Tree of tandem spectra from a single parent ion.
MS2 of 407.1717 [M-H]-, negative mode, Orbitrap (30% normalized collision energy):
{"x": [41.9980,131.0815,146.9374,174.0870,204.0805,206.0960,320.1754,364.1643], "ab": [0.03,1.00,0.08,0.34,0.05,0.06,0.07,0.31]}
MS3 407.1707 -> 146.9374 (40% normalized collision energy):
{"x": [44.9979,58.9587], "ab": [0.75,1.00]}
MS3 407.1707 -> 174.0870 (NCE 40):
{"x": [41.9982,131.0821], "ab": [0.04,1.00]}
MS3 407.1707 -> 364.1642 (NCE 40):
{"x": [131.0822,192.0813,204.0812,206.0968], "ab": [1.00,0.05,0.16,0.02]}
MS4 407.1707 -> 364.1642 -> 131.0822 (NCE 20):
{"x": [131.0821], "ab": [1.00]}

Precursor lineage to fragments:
C22H23N4O4- -(CHNO)-> C21H22N3O3- -(C16H11NO)-> C5H11N2O2-
Give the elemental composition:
C22H24N4O4
Predicted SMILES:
NC(=O)NCCCC(NC(=O)Cn1c(-c2ccccc2)cc2ccccc21)C(=O)O
Give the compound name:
EiM08-07336
